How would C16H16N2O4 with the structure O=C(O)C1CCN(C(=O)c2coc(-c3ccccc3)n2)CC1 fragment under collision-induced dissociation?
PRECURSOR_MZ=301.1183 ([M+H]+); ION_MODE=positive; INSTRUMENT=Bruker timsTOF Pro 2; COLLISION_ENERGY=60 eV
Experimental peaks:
strong (>30%): 89.0392 116.0504 [C8H6N+]
medium (5-30%): 144.0453 [C9H6NO+]
weak (<5%): 77.0394 [C6H5+] 172.0399 [C10H6NO2+]
CCS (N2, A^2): 168.7
